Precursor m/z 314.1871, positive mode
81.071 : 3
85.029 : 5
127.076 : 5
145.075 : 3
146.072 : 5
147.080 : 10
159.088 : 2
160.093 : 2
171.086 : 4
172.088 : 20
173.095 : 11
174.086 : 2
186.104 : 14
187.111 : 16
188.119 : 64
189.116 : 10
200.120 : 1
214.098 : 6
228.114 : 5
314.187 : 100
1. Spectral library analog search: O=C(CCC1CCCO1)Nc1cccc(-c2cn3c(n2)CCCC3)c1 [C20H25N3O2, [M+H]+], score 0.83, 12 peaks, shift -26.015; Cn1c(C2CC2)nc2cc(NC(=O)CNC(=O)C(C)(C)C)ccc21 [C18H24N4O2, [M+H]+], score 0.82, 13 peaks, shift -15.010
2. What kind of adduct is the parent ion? [M+H]+
3. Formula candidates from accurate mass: C12H29Cl2N5 (-0.6 ppm), C18H23N3O2 (+2.5 ppm), C8H24FN9OS (-3.3 ppm), C10H28ClN7S (-5.5 ppm), C11H20FN9O (+7.5 ppm); 25 CHNOPSFCl formulas within 10 ppm
4. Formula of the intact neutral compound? C18H23N3O2
5. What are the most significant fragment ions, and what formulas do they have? 228.114 C13H14N3O+; 214.098 C12H12N3O+; 188.119 C11H14N3+; 186.104 C11H12N3+; 172.088 C10H10N3+; 146.072 C8H8N3+; 127.076 C7H11O2+; 85.029 C4H5O2+
6. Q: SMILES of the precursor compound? C(=O)(CCC1CCCO1)Nc1ccc2c(c1)nc(C1CC1)n2C
7. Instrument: Bruker timsTOF Pro 2
8. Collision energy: stepped 20/40/60 eV
9. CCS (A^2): 183.5
